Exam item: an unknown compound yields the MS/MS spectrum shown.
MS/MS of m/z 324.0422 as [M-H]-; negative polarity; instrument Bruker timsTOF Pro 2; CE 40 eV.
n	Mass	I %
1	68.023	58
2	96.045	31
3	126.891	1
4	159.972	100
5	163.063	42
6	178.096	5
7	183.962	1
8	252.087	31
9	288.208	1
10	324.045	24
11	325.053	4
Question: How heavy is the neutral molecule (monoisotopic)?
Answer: 325.0497
Question: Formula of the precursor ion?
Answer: C13H12Cl2N5O-
Question: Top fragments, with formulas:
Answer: 163.063 C7H7N4O-; 159.972 C6H4Cl2N-; 68.023 C2H2N3-
Question: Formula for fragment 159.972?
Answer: C6H4Cl2N-
Question: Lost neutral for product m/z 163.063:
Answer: C6H5Cl2N
Question: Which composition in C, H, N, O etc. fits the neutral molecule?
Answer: C13H13Cl2N5O
Question: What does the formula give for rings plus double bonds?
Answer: 9
Question: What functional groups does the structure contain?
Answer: amide; aniline nitrogen; benzene ring; pyrrolidine; aryl chloride
Question: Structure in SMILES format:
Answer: O=C(NC1CCN(c2ccc(Cl)cc2Cl)C1)c1c[nH]nn1
